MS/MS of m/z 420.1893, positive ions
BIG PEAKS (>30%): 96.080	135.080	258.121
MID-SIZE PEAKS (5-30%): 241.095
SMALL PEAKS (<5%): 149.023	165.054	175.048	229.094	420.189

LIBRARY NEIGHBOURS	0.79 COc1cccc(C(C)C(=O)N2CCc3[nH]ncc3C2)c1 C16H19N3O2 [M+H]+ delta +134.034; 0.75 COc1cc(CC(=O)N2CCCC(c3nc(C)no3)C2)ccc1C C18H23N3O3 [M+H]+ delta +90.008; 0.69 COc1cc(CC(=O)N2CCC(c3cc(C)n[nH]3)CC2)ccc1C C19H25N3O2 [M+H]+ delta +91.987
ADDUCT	[M+H]+
CANDIDATE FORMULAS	C22H24F3N3O2 (-0.1 ppm), C9H23F6N9O3 (-1.9 ppm), C14H31F2N5O3S2 (-3.9 ppm), C16H35ClNO7P (-4.6 ppm), C19H33NO5S2 (+4.8 ppm); 62 CHNOPSFCl formulas within 5 ppm
FORMULA	C22H24F3N3O2
PRECURSOR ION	C22H25F3N3O2+
FRAGMENTS	258.121 C12H15F3N3+, 241.095 C12H12F3N2+, 135.080 C9H11O+, 96.080 C6H10N+
SMILES	COc1ccc(CC(=O)N2CCC3CN(c4ccc(C(F)(F)F)cn4)CC32)cc1C
INSTRUMENT	Orbitrap ID-X
COLLISION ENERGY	NCE 45
